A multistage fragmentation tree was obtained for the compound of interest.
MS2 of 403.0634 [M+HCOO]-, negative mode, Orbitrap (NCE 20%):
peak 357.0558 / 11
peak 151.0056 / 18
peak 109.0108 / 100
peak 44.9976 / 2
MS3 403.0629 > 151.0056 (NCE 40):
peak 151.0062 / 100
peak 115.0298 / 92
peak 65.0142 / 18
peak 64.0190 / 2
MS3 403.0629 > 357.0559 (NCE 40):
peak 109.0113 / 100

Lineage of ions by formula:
C18H16ClN4O3S- -(CH2O2)-> C17H14ClN4OS-
Which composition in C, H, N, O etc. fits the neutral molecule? C17H15ClN4OS
Propose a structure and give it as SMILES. O=C(NCCSc1ccccc1)c1cc(-n2cnnc2)ccc1Cl
